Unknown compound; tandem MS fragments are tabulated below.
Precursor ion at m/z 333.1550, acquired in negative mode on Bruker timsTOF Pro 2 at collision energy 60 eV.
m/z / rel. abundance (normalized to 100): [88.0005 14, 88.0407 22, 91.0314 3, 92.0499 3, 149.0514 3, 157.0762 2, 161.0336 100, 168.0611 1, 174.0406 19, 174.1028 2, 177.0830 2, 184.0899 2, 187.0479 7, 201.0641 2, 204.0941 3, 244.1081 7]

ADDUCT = [M-H]-
NEUTRAL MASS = 334.1617
PRECURSOR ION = C14H20F3N4O2-
FORMULA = C14H21F3N4O2
RDBE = 5
SMILES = C(CN1CCC(c2nc(C(F)(F)F)c[nH]2)CC1)OC(=O)N(C)C
